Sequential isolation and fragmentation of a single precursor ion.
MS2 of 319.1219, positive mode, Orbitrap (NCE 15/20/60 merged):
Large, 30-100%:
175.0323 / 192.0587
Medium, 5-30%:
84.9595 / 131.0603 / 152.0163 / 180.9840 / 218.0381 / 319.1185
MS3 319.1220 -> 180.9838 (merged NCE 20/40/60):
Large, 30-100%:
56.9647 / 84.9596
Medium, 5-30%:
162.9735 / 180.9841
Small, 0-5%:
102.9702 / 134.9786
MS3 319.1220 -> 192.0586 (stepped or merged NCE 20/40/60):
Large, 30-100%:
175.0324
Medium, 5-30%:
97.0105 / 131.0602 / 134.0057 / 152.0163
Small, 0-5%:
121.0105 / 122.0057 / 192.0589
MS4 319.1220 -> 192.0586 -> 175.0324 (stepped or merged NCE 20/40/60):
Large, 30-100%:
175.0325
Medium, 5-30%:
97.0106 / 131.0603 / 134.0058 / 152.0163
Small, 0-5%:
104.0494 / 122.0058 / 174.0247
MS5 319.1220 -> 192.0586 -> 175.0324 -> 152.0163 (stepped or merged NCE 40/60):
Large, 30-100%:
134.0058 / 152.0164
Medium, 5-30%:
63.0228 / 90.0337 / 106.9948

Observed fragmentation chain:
C15H19N4O2S+ -(C6H9NO2)-> C9H10N3S+ -(H3N)-> C9H7N2S+
- By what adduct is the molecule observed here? [M+H]+
- Anyone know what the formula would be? C15H18N4O2S
- Resolved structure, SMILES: O=C(NCc1nccnc1-c1cccs1)NC1CCOCC1
